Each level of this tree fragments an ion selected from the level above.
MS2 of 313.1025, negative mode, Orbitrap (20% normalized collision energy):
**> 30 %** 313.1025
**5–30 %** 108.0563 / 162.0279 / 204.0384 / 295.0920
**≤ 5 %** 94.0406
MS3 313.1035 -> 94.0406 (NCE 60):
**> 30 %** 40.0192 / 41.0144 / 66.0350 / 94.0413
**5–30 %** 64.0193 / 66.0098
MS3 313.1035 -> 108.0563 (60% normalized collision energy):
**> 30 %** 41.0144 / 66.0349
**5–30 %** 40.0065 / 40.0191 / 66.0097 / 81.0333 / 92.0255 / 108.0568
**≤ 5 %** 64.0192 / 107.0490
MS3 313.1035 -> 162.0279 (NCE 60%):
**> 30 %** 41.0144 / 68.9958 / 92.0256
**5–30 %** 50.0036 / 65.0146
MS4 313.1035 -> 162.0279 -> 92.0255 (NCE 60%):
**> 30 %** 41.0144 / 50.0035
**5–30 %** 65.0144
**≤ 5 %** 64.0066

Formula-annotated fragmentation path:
C12H12F3N6O- -(C8H8F3N3O)-> C4H4N3-
C12H12F3N6O- -(C7H6F3N3O)-> C5H6N3-
C12H12F3N6O- -(C7H9N3O)-> C5H3F3N3- -(CHF3)-> C4H2N3-
Which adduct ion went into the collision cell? [M-H]-
Which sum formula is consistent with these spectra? C12H13F3N6O
SMILES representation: FC(F)(F)c1ccnc(NCC2CCC(c3ncn[nH]3)O2)n1
Identify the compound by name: N-{[(2R,5S)-5-(1H-1,2,4-triazol-5-yl)oxolan-2-yl]methyl}-4-(trifluoromethyl)pyrimidin-2-amine
